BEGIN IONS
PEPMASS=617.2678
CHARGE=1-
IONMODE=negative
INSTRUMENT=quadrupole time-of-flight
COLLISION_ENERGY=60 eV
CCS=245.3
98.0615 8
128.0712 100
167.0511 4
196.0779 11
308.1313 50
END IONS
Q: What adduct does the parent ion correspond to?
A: [2M-H]-
Q: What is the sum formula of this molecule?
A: C16H20FNO4
Q: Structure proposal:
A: O=C(O)C(CNC(=O)C1CCCOC1)Cc1cccc(F)c1
